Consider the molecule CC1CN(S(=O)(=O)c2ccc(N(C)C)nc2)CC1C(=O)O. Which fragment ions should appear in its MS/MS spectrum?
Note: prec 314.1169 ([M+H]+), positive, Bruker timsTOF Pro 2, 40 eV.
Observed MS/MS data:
mass: [122.085,139.087,121.077,137.072,108.069,94.066,107.061,80.050,187.054,314.118,111.093,82.066]
height: [100,71,36,22,20,14,11,8,8,6,5,5]
